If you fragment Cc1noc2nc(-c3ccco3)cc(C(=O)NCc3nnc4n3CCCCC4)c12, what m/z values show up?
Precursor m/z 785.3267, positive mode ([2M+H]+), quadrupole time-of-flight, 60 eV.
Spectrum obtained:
150.103   33, 227.046   2, 244.072   8, 393.168   100
